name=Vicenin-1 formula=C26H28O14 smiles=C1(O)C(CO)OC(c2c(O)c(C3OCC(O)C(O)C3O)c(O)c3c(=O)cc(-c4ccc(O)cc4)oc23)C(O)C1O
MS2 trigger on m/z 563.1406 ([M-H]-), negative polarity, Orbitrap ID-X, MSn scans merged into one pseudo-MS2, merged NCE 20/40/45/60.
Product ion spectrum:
117.0346 16
296.0686 16 C17H12O5-
297.0765 56 C17H13O5-
325.0714 25 C18H13O6-
353.0663 100 C19H13O7-
365.0662 15 C20H13O7-
383.0769 79 C20H15O8-
563.1407 36 C26H27O14-
